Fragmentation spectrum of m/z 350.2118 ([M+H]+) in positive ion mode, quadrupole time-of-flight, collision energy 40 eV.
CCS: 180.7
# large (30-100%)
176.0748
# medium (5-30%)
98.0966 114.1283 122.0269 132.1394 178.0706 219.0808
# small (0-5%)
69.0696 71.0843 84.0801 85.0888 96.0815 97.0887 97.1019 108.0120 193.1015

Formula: C15H31N3O4S
Smiles: CCC(CC)C(O)CNC(=O)NCC1CCN(S(C)(=O)=O)CC1
